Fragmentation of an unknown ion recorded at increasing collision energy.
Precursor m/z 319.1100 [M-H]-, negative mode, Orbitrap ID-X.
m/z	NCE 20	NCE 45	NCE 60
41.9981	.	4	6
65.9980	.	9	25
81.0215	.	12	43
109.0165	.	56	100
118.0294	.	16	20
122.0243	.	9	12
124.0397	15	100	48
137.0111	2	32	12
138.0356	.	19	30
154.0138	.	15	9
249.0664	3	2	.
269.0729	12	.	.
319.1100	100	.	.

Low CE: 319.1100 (C16H16FN2O4-) most intense. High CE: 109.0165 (C5H3NO2-) most intense.
Formula: C16H17FN2O4
Smiles: COc1ccc(C(C)NC(=O)c2c[nH]c(=O)cc2OC)cc1F
